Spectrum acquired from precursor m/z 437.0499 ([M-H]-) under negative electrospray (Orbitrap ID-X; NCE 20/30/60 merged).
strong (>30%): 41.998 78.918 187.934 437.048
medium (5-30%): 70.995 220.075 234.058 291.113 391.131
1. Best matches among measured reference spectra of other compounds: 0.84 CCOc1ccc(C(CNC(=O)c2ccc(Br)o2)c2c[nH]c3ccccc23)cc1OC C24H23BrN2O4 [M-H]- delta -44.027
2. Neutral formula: C22H19BrN2O3
3. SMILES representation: o1c(Br)ccc1C(=O)NCC(c1ccc(OC)cc1)c1c[nH]c2ccccc12
